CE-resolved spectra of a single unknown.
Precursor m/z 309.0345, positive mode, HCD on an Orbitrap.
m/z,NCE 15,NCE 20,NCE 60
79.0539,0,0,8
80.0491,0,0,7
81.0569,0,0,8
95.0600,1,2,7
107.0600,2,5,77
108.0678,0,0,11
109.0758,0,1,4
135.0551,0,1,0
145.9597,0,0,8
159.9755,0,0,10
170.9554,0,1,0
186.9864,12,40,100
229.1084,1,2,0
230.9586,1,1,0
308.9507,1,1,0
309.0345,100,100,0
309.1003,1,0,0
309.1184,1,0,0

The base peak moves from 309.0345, C12H14BrN4O+, at the lowest energy to 186.9864, C6H8BrN2+, at the highest.
- So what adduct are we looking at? [M+H]+
- Write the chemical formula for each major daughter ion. 186.9864 C6H8BrN2+, 108.0678 C6H8N2+, 107.0600 C6H7N2+
- Anyone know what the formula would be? C12H13BrN4O
- Inferred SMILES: Cc1nn(CC(=O)Nc2cccnc2)c(C)c1Br
